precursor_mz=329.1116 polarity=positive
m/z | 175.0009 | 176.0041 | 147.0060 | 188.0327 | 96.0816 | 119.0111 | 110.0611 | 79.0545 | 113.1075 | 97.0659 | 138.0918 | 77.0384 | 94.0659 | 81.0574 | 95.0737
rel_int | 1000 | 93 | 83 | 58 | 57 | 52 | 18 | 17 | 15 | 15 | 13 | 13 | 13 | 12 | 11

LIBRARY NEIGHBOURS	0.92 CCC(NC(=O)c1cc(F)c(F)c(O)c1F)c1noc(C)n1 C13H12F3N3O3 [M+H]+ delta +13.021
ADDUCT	[M+H]+
CANDIDATE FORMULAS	C11H25N2O3PS2 (-0.3 ppm), C15H15F3N2O3 (+2.6 ppm), C9H20N4O7S (-2.9 ppm), C13H15ClF2N6 (+8.7 ppm); 72 CHNOPSFCl formulas within 10 ppm
FORMULA	C15H15F3N2O3
FRAGMENTS	188.0327 C8H5F3NO+; 175.0009 C7H2F3O2+; 147.0060 C6H2F3O+; 119.0111 C5H2F3+; 96.0816 C6H10N+
SMILES	Cc1noc(C)c1CCCNC(=O)c1cc(F)c(F)c(O)c1F
NAME	N-[3-(3,5-dimethyl-1,2-oxazol-4-yl)propyl]-2,4,5-trifluoro-3-hydroxybenzamide
INSTRUMENT	Bruker timsTOF Pro 2
COLLISION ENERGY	40 eV
CCS	171.2
